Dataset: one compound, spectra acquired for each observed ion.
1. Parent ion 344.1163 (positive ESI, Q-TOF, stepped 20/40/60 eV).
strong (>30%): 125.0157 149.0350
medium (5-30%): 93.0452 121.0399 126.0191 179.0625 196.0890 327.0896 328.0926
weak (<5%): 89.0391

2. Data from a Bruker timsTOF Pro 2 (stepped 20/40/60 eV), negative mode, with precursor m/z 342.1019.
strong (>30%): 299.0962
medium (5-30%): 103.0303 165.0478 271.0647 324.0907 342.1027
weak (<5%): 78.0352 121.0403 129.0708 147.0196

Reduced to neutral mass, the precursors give 343.1090 from 344.1163 as [M+H]+; 343.1092 from 342.1019 as [M-H]-.
Anyone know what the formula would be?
C18H18ClN3O2
Can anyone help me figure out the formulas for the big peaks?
from the [M+H]+ precursor, 327.0896 C18H16ClN2O2+, 196.0890 C11H15ClN+, 179.0625 C11H12Cl+, 149.0350 C7H5N2O2+, 125.0157 C7H6Cl+
Any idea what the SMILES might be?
c1(Cl)ccc(C2(CNC(=O)c3cccnc3C(N)=O)CCC2)cc1
